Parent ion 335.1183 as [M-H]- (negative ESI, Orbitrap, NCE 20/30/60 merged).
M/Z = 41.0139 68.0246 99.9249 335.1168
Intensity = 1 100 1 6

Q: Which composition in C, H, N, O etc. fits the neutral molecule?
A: C15H20N4O3S
Q: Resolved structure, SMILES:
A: CC(=O)c1ccc(S(=O)(=O)NC(Cn2nccn2)C(C)C)cc1
